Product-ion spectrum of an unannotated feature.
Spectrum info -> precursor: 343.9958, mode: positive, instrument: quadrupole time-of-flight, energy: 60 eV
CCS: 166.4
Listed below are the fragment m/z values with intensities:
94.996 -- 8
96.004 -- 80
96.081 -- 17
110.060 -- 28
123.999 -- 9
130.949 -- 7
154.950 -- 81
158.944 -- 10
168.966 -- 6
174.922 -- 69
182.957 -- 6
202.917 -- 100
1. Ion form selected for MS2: [M+H]+
2. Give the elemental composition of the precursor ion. C13H15BrNO3S+
3. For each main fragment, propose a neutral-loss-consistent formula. 202.917 C6H4BrOS+; 174.922 C5H4BrS+; 154.950 C6H4Br+; 123.999 C6H4OS+; 110.060 C6H8NO+; 96.081 C6H10N+; 96.004 C5H4S+; 94.996 C5H3S+
4. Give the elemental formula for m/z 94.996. C5H3S+
5. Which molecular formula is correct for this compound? C13H14BrNO3S
6. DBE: 7
7. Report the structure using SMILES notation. C#CCNC(=O)C(C)(C)S(=O)(=O)c1ccc(Br)cc1
